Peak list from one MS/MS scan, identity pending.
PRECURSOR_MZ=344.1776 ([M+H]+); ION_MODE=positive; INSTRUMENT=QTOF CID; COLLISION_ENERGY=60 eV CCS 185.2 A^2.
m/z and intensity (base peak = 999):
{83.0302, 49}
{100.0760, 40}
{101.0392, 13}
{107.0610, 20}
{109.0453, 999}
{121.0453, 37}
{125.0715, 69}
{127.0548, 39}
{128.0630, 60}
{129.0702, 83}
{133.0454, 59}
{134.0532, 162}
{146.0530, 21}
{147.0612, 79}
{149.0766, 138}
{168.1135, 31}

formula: C19H22FN3O2
smiles: C1COC(Cn2cccn2)CN1C(=O)C1CC(c2cccc(F)c2)C1
name: 4-[3-(3-fluorophenyl)cyclobutanecarbonyl]-2-[(1H-pyrazol-1-yl)methyl]morpholine
